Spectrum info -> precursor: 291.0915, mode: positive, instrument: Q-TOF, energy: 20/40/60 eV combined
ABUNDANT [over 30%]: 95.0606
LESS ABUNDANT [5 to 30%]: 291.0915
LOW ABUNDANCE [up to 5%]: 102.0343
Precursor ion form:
[M+H]+
Theoretical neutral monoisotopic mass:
290.0837
Fragment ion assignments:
95.0606 C5H7N2+
What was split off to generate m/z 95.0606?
C8H8N2O2S
Deduce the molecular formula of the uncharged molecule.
C13H14N4O2S
Canonical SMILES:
CN(Cc1nccn1C)S(=O)(=O)c1cccc(C#N)c1
Assigned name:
3-cyano-N-methyl-N-[(1-methyl-1H-imidazol-2-yl)methyl]benzene-1-sulfonamide
